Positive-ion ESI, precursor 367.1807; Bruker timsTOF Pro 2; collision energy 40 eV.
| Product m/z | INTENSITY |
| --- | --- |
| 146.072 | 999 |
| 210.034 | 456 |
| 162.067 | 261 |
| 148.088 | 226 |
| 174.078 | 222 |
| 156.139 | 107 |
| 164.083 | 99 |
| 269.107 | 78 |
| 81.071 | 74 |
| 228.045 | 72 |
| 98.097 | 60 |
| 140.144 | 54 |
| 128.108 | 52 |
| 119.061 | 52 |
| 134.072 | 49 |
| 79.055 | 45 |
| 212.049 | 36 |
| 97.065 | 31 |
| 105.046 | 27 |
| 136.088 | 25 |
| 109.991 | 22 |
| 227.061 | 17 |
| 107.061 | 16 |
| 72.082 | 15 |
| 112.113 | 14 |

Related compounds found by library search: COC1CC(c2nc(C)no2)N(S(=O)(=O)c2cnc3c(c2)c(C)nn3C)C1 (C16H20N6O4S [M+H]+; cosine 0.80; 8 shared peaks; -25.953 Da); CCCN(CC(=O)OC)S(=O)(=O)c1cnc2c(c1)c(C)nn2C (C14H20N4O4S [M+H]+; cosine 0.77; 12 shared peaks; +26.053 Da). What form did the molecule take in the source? [M+H]+. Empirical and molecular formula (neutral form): C17H26N4O3S. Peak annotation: 156.139 C9H18NO+; 148.088 C8H10N3+; 146.072 C8H8N3+. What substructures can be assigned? sulfonamide, pyridine, pyrazole. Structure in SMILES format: CCCN(CC1CCCCO1)S(=O)(=O)c1cnc2c(c1)c(C)nn2C.
